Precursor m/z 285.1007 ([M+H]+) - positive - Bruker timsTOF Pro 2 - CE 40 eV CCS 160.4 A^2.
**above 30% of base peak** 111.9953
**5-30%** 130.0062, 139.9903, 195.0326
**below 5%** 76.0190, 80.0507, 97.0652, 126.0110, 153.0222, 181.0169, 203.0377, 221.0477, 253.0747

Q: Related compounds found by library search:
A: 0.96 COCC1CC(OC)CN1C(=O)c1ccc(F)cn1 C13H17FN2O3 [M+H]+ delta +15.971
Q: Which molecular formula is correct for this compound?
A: C13H17ClN2O3
Q: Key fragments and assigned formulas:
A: 253.0747 C12H14ClN2O2+, 195.0326 C9H8ClN2O+, 181.0169 C8H6ClN2O+, 139.9903 C6H3ClNO+, 111.9953 C5H3ClN+, 76.0190 C5H2N+
Q: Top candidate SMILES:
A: COCC1CC(OC)CN1C(=O)c1ccc(Cl)cn1
